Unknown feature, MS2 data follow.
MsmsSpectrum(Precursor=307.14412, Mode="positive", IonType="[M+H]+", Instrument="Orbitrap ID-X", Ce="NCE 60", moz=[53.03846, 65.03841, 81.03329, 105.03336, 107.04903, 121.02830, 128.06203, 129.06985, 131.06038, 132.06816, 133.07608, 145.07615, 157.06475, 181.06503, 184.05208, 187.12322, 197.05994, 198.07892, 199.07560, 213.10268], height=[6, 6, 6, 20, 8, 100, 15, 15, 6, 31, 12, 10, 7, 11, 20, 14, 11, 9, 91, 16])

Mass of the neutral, [M+H]+ basis: 307.14412 - 1.0073 = 306.1368 Da
We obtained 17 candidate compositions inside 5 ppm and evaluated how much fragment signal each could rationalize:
C19H18N2O2 +0.1 ppm, 100%
C10H20FN6O2P -0.3 ppm, 93%
C9H16F2N8O2 +1.4 ppm, 96%
C16H19FN2O3 -3.7 ppm, 95%
C19H18N2O2 explains the most fragment signal, so it is taken as the formula (+0.1 ppm, 12 rings plus double bonds).
Product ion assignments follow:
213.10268 C13H13N2O+, loss of C6H6O
199.07560 C13H11O2+, loss of C6H8N2
184.05208 C12H8O2+, loss of C7H11N2
132.06816 C8H8N2+, loss of C11H11O2
129.06985 C10H9+, loss of C9H10N2O2
121.02830 C7H5O2+, loss of C12H14N2
105.03336 C7H5O+, loss of C12H14N2O; benzoyl
The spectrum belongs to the C19H18N2O2 compound Nc1ccccc1NC1=C2C(=O)c3ccccc3OC2CCC1.
Exact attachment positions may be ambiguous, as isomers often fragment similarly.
